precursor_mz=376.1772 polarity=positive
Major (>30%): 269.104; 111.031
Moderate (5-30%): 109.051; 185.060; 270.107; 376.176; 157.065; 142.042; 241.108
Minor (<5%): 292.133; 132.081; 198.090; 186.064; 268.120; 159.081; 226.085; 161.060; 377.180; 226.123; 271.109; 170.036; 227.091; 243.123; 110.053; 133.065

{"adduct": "[M+H]+", "formula": "C21H21N5O2", "fragments": "269.104 C14H13N4O2+, 185.060 C12H9O2+, 157.065 C11H9O+", "smiles": "COc1ccc(C2C(C(=O)Nc3ccccc3C)=C(C)Nc3ncnn32)cc1", "name": "7-(4-methoxyphenyl)-5-methyl-N-(2-methylphenyl)-4H,7H-[1,2,4]triazolo[1,5-a]pyrimidine-6-carboxamide", "instrument": "Bruker timsTOF Pro 2", "collision_energy": "20/40/60 eV combined", "ccs": "194.2"}
